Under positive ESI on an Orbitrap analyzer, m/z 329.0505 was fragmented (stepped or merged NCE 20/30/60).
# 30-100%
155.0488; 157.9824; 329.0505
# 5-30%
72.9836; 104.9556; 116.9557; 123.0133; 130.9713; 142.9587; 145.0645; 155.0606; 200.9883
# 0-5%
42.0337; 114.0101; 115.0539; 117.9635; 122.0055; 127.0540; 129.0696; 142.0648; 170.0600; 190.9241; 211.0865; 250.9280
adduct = [M+H]+
neutral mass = 328.0437
candidate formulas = C8H17N4O4PS2 (+1.0 ppm), C17H13ClN2OS (-1.5 ppm), C12H13ClF4N2S (+2.5 ppm), C13H16Cl2F2O3 (-3.8 ppm); 51 CHNOPSFCl formulas within 5 ppm
formula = C17H13ClN2OS
precursor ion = C17H14ClN2OS+
groups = amide; benzene ring; thiophene; aryl chloride
smiles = CC(=NNC(=O)c1cccc2ccccc12)c1ccc(Cl)s1
